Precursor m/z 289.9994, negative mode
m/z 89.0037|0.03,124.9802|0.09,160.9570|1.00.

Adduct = [M-H]-
Formula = C11H11Cl2NO4
Fragments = 160.9570 C6H3Cl2O-, 124.9802 C6H2ClO-
Smiles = O(CC(=O)NC(C)C(=O)O)c1cc(Cl)cc(Cl)c1
Name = (2R)-2-[2-(3,5-dichlorophenoxy)acetamido]propanoic acid
Instrument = Bruker timsTOF Pro 2
Collision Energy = stepped 20/40/60 eV
Ccs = 168.2
